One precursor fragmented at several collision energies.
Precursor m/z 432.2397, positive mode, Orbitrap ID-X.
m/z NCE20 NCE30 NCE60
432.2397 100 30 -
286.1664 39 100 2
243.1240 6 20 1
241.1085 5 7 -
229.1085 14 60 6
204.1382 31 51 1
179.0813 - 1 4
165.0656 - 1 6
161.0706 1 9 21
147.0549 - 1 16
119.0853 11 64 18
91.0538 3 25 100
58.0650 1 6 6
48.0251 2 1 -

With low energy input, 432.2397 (C25H30N5O2+) is the prominent product ion; with high energy input, 91.0538 (C7H7+) is.
Question: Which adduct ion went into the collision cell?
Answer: [M+H]+
Question: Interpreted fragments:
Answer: 286.1664 C15H20N5O+, 243.1240 C13H15N4O+, 229.1085 C12H13N4O+, 204.1382 C13H18NO+, 119.0853 C9H11+, 91.0538 C7H7+
Question: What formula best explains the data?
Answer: C25H29N5O2
Question: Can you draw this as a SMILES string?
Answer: CCC(C(=O)N1CCCN(c2ncccc2-c2nc(C3CC3)no2)CC1)c1ccccc1
Question: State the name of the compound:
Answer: 1-{4-[3-(3-CYCLOPROPYL-1,2,4-OXADIAZOL-5-YL)PYRIDIN-2-YL]-1,4-DIAZEPAN-1-YL}-2-PHENYLBUTAN-1-ONE
